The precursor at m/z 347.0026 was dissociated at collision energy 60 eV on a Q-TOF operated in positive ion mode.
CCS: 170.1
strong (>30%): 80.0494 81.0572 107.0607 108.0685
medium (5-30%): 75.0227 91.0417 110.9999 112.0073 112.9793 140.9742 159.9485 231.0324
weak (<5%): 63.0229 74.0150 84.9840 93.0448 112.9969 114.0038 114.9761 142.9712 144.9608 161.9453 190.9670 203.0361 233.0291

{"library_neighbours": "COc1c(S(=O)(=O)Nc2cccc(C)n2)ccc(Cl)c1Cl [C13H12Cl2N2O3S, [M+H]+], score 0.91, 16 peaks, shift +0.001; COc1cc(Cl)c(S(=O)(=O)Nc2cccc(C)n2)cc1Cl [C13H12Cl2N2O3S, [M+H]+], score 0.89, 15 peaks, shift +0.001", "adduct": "[M+H]+", "candidate_formulas": "C10H13Cl2FN2O4S (-1.1 ppm), C10H6F4O9 (+1.5 ppm), C8H7Cl2F3N6O2 (-1.8 ppm), C13H12Cl2N2O3S (+2.2 ppm), C7H6F4N6O2S2 (+6.8 ppm); 144 CHNOPSFCl formulas within 10 ppm", "formula": "C13H12Cl2N2O3S", "fragments": "110.9999 C6H4Cl+, 108.0685 C6H8N2+, 107.0607 C6H7N2+, 91.0417 C6H5N+, 80.0494 C5H6N+", "groups": "methoxy, sulfonamide, benzene ring, pyridine, aryl chloride", "smiles": "COc1c(S(=O)(=O)Nc2ncccc2C)ccc(Cl)c1Cl", "name": "3,4-dichloro-2-methoxy-N-(3-methylpyridin-2-yl)benzene-1-sulfonamide"}
